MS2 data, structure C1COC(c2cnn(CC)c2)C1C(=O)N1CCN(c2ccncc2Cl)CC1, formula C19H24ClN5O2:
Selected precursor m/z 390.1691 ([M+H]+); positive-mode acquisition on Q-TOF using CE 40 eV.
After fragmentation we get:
strong (>30%): 224.059 [C10H11ClN3O+]
medium (5-30%): 109.077 [C6H9N2+] 123.056 [C6H7N2O+] 138.092 [C8H12NO+] 155.038 [C7H8ClN2+] 182.048 [C8H9ClN3+] 196.064 [C9H11ClN3+] 198.080 [C9H13ClN3+]
CCS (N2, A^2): 184.8
